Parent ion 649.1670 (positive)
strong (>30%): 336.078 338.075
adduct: [2M+Na]+
formula: C15H17ClFNO3
instrument: Bruker timsTOF Pro 2
collision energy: 40 eV
ccs: 240.7
